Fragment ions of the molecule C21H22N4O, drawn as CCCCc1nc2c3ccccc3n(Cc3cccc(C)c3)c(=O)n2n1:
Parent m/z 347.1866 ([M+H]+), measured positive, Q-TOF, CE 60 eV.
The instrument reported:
77.038 284
79.054 261
103.054 193
105.070 999
CCS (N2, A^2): 190.0
